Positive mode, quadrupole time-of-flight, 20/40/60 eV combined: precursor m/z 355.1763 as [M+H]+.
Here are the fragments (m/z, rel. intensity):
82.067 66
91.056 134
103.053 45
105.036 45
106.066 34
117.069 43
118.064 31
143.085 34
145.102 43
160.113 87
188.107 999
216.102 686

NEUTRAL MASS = 354.1692
PRECURSOR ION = C19H23N4O3+
FRAGMENTS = 216.102 C13H14NO2+, 188.107 C12H14NO+, 160.113 C11H14N+, 145.102 C11H13+, 117.069 C9H9+, 103.053 C8H7+, 91.056 C7H7+, 82.067 C5H8N+
FORMULA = C19H22N4O3
RDBE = 11
GROUPS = amide, lactam, benzene ring
SMILES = Cn1cc(NC(=O)C(c2ccccc2)N2CCCCC2=O)cc1C(N)=O
